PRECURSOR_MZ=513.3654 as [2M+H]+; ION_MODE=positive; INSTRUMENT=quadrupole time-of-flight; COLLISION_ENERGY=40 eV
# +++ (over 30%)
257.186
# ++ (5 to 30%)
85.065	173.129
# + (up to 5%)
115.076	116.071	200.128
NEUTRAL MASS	256.1787
FORMULA	C13H24N2O3
SMILES	CC1CN(C(=O)COCC2CCCO2)CC(C)N1
